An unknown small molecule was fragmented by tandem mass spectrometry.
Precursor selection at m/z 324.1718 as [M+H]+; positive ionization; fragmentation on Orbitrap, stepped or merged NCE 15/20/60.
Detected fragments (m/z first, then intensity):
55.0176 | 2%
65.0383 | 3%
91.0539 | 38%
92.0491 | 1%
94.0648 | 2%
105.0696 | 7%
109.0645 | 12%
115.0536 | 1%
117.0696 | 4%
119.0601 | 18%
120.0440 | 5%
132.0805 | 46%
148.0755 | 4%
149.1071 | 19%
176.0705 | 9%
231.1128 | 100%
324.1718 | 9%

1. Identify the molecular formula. C19H21N3O2
2. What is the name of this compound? 4-{2-[1-(4-methylphenyl)ethylidene]hydrazino}-4-oxo-N-phenylbutanamide
3. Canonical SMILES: O=C(CCC(=O)NN=C(C)c1ccc(C)cc1)Nc1ccccc1
